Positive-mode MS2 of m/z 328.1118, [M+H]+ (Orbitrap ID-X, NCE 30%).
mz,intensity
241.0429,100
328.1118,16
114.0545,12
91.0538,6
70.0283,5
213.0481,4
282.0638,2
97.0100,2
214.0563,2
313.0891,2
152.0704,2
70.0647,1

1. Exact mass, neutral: 327.1041
2. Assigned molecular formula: C17H17N3O2S
3. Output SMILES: Cc1nn(-c2ccccc2)c2sc(C(=O)N3CCOCC3)cc12
